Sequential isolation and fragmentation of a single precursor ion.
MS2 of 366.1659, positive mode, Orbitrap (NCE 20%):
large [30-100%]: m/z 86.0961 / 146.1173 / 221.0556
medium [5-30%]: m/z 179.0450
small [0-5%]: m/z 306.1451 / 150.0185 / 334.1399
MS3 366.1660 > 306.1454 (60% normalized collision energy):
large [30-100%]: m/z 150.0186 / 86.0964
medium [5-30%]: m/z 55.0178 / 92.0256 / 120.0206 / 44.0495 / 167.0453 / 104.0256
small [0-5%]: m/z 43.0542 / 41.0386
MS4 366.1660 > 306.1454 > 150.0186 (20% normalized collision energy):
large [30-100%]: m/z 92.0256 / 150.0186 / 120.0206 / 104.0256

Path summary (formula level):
C17H24N3O6+ -(C2H4O2)-> C15H20N3O4+ -(C8H16N2O)-> C7H4NO3+
1. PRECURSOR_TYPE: [M+H]+
2. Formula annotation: C17H23N3O6
3. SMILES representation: C(CC(=O)NC(CC(C)C)C(=O)OC)NC(=O)c1ccc([N+](=O)[O-])cc1
